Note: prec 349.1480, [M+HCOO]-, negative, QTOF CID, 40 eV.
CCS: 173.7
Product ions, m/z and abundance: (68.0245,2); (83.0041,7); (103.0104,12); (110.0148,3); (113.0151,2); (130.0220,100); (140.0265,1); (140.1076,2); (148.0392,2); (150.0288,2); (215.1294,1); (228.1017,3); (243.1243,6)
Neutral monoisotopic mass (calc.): 304.1511
The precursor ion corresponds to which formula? C14H20F3N4O3-
Peak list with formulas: 243.1243 C13H15N4O-; 130.0220 C4H2F2N3-; 110.0148 C4HFN3-
Anyone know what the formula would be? C13H19F3N4O
In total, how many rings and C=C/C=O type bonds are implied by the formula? 5
What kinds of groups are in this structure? amide, trifluoromethyl
Structure, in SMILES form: CC1(C)C(C(=O)NCC(n2cncn2)C(F)(F)F)C1(C)C
